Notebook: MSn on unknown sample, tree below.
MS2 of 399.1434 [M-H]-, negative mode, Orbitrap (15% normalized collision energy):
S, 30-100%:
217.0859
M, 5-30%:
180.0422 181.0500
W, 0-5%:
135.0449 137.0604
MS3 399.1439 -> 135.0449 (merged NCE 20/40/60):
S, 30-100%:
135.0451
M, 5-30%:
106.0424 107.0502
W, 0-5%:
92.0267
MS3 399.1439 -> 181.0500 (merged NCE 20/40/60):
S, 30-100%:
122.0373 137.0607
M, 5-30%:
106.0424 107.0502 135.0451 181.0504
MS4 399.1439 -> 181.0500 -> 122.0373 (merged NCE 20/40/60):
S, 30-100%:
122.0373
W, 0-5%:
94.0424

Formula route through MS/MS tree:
C22H23O7- -(C14H16O5)-> C8H7O2-
C22H23O7- -(C13H14O3)-> C9H9O4- -(C2H3O2)-> C7H6O2-
1. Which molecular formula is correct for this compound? C22H24O7
2. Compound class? Organoheterocyclic compounds / Azaphilones
3. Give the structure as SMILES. C(=O)(OC1(C)C(=O)C2=C(C=C(C=CC)OC2)CC1O)c1c(C)cc(O)cc1OC
4. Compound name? Kasanosin C
